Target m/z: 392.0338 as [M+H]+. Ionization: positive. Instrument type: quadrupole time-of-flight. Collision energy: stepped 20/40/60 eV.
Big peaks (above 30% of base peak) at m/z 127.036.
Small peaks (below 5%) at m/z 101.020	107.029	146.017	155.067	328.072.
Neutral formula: C16H13ClF3NO3S. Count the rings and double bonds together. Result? 9. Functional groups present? amide; sulfone; benzene ring; aryl fluoride; aryl chloride. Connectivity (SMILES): c1cc(NC(=O)C(C)S(=O)(=O)Cc2ccc(F)c(F)c2)c(F)cc1Cl.
